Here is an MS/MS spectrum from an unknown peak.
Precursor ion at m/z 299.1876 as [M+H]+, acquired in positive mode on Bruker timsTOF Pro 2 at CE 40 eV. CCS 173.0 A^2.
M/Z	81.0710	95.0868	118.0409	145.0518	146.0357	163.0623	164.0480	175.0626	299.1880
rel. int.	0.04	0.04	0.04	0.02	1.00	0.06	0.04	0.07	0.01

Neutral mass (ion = [M+H]+): 299.1876 - 1.0073 = 298.1803 Da.
The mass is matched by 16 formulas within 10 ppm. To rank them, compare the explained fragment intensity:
C17H22N4O +3.2 ppm, 94%
C17H30S2 +4.8 ppm, 13%
C9H24ClFN8 +2.3 ppm, 10%
C10H19FN10 +8.4 ppm, 6%
C16H26O5 +7.7 ppm, 3%
Anyone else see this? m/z 146.0357 fits C7H4N3O+ from C17H22N4O but nothing from C17H30S2.
Preferred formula C17H22N4O -- +3.2 ppm, RDBE 9, strongest fragment support.
Interpreting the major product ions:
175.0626 C8H7N4O+, loss of C9H16
163.0623 C7H7N4O+, loss of C10H16
146.0357 C7H4N3O+, loss of C10H19N
118.0409 C6H4N3+, loss of C11H19NO
95.0868 C7H11+, loss of C10H12N4O
81.0710 C6H9+, loss of C11H14N4O
All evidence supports C17H22N4O with the connectivity c1(C(=O)N2CCC(C)C3CCCCC32)cn2cccnc2n1.
Isomers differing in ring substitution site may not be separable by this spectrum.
